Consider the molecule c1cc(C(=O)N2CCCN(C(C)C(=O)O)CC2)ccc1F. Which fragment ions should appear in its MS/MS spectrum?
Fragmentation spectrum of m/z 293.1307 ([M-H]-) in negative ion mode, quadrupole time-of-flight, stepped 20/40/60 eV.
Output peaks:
30-100%	249.141	293.131
5-30%	95.029
0-5%	138.036
CCS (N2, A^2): 181.7
